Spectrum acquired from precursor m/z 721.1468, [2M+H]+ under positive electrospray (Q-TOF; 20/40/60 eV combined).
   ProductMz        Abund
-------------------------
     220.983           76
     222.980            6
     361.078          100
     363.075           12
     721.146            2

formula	C18H17ClN2O2S
